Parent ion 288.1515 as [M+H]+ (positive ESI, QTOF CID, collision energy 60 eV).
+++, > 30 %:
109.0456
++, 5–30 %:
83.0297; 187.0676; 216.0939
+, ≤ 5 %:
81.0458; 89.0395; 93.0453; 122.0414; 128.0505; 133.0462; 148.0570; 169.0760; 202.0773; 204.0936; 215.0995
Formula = C16H18FN3O
Fragments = 216.0939 C12H11FN3+, 187.0676 C11H8FN2+, 109.0456 C7H6F+
Rdbe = 9
Groups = alcohol, benzene ring, pyrimidine, aryl fluoride
Smiles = OCCC1CN(c2ccnc(Cc3ccc(F)cc3)n2)C1
